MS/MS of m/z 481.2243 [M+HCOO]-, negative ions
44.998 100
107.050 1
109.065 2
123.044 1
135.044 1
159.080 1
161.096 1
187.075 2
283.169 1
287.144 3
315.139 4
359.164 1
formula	C24H33FO6
class	Hydroxysteroids
name	flurandrenolide
smiles	C12CC3C4CC(F)C5=CC(=O)CCC5(C)C4C(O)CC3(C)C1(C(=O)CO)OC(C)(C)O2
instrument	Orbitrap ID-X
collision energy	NCE 60%
